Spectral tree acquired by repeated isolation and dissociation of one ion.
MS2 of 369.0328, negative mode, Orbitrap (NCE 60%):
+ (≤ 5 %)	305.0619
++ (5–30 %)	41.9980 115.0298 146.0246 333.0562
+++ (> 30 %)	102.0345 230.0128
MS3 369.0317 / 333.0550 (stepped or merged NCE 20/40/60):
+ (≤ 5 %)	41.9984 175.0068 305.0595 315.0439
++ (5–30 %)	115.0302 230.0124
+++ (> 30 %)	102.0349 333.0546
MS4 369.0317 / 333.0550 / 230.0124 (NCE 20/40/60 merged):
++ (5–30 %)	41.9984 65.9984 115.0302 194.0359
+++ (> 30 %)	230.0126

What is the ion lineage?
C18H11Cl2N4O-, minus ClH gives C18H10ClN4O-, minus C7H5N gives C11H5ClN3O-
Determine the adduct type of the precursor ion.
[M+Cl]-
So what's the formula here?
C18H11ClN4O
Top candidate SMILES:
N#Cc1ccc(C(=O)Nc2cnc(-c3cccc(Cl)c3)nc2)cc1
